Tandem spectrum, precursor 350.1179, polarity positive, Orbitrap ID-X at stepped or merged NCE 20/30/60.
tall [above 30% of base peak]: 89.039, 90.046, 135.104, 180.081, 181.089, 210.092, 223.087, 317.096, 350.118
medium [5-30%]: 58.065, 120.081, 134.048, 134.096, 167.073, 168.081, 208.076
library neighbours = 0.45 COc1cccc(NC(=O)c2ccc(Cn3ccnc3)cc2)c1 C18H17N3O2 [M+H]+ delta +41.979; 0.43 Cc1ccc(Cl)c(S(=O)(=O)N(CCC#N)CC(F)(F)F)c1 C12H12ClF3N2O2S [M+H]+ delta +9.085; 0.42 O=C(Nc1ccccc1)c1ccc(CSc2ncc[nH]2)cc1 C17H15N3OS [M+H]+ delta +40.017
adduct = [M+H]+
neutral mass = 349.1096
candidate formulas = C12H22ClF2NO6 (+0.7 ppm), C16H19N3O4S (+2.9 ppm), C14H21FNO6P (+4.5 ppm), C16H19F4NOS (-4.9 ppm), C11H26Cl2N3O3P (+5.0 ppm); 44 CHNOPSFCl formulas within 5 ppm
formula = C16H19N3O4S
name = Resminostat
smiles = CN(C)Cc1ccc(S(=O)(=O)n2ccc(C=CC(=O)NO)c2)cc1
